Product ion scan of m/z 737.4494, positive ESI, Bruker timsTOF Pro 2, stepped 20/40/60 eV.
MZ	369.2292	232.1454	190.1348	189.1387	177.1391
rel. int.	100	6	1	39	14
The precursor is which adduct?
[2M+H]+
Anyone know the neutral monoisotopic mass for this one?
368.2212
Molecular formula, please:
C21H28N4O2
Title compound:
1-(2-hydroxy-1-phenylethyl)-3-{[6-(4-methylpiperidin-1-yl)pyridin-3-yl]methyl}urea
What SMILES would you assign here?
CC1CCN(c2ccc(CNC(=O)NC(CO)c3ccccc3)cn2)CC1
